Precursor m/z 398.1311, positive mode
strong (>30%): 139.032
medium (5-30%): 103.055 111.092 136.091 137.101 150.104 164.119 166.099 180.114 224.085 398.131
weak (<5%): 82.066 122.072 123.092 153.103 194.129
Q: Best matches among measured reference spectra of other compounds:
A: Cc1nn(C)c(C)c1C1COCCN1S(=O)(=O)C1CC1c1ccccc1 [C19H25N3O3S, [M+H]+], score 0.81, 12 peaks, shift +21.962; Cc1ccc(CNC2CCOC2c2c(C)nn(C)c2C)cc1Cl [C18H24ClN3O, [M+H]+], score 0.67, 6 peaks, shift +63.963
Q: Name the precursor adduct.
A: [M+H]+
Q: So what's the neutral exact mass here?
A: 397.1227
Q: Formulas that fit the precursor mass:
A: C18H24ClN3O3S (+2.9 ppm), C17H26Cl2FNO4 (+3.9 ppm), C13H24FN5O4S2 (-3.9 ppm), C14H28N3O4PS2 (-5.2 ppm), C11H27Cl2FN5O3P (+6.5 ppm); 148 CHNOPSFCl formulas within 10 ppm
Q: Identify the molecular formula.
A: C18H24ClN3O3S
Q: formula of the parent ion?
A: C18H25ClN3O3S+
Q: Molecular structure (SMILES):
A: O=S(=O)(CCc1ccccc1Cl)N1CCOCC1c1c(C)nn(C)c1C
Q: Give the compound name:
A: 4-[2-(2-chlorophenyl)ethanesulfonyl]-3-(1,3,5-trimethyl-1H-pyrazol-4-yl)morpholine
Q: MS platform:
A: Bruker timsTOF Pro 2
Q: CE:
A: 40 eV
Q: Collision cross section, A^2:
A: 187.6
